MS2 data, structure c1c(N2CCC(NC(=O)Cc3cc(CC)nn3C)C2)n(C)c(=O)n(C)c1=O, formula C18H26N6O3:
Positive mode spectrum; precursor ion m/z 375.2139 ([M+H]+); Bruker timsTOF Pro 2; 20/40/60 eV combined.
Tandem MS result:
82.029  6 (C4H4NO+)
94.066  4 (C6H8N+)
123.092  24 (C7H11N2+)
137.071  9 (C7H9N2O+)
151.087  41 (C8H11N2O+)
168.077  3 (C7H10N3O2+)
194.093  3 (C9H12N3O2+)
208.109  22 (C10H14N3O2+)
237.171  6 (C12H21N4O+)
251.115  18 (C11H15N4O3+)
263.151  3
375.215  100 (C18H27N6O3+)
Collision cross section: 181.0
